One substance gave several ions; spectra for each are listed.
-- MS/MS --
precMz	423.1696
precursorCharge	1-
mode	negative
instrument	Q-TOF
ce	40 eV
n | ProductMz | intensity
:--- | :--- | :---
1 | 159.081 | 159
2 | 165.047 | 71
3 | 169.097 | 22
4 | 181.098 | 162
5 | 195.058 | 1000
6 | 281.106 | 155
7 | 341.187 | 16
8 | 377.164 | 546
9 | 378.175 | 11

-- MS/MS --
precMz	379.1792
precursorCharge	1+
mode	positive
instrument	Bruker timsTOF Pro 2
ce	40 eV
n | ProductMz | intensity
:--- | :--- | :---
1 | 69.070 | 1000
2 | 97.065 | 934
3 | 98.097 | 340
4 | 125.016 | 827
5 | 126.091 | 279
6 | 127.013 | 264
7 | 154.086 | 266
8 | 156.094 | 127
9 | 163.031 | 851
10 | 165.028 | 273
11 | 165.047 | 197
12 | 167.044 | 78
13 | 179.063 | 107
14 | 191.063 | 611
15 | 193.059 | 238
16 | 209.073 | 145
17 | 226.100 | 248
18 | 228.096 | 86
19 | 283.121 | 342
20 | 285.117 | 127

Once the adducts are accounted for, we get 378.1714 from 423.1696 as [M+HCOO]-; 378.1719 from 379.1792 as [M+H]+.
Molecular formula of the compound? C20H27ClN2O3
Interpreted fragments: from the [M+HCOO]- precursor, 377.164 C20H26ClN2O3-, 281.106 C14H18ClN2O2-, 195.058 C11H12ClO-, 181.098 C9H13N2O2-, 159.081 C11H11O-
What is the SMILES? O=C(CNC(=O)C1CCCC1)NCC1(c2ccc(Cl)cc2)CCOCC1
